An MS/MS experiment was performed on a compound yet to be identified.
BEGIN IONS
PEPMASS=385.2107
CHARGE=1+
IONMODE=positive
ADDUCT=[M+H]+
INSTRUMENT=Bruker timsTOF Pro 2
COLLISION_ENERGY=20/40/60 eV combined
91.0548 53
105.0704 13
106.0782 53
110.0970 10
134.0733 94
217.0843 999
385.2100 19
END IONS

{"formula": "C20H27F3N2O2", "smiles": "Cc1cc(CN(C)C(=O)C2(N)CC3(CCC3)C2)cc(C)c1OCC(F)(F)F"}
